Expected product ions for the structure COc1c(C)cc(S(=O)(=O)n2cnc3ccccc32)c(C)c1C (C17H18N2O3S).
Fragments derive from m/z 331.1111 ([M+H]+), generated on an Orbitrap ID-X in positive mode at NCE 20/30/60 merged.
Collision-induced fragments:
- tall (>30%): 91.0538 105.0695 121.1010 149.0959 213.0579
- medium (5-30%): 79.0538 93.0695 119.0852 131.0853 165.0909 167.1065 177.1022
